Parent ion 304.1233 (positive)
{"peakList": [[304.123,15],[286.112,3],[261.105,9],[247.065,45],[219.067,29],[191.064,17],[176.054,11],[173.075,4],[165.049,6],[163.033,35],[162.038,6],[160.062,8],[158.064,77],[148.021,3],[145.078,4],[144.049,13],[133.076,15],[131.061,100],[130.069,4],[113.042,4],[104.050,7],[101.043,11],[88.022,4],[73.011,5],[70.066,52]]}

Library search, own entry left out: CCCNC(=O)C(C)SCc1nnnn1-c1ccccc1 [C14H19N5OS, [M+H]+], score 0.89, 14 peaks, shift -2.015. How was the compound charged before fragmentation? [M+H]+. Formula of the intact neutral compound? C14H17N5OS. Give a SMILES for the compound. C=CCNC(=O)C(C)SCc1nnnn1-c1ccccc1. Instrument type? Bruker timsTOF Pro 2. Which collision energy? 20 eV. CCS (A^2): 170.7.
